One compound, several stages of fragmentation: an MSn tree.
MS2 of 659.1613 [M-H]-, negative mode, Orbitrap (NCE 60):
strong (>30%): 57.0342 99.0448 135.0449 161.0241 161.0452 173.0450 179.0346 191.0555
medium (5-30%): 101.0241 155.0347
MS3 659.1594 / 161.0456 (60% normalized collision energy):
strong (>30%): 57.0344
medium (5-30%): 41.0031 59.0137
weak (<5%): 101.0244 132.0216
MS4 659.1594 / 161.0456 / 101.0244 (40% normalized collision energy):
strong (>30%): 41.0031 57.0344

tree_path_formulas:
C31H31O16-, minus C25H22O11 gives C6H9O5-, minus C2H4O2 gives C4H5O3-
{"formula": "C31H32O16", "smiles": "CC(O)(CC(=O)O)CC(=O)OC1C(OC(=O)C=Cc2ccc(O)c(O)c2)CC(O)(C(=O)O)CC1OC(=O)C=Cc1ccc(O)c(O)c1"}
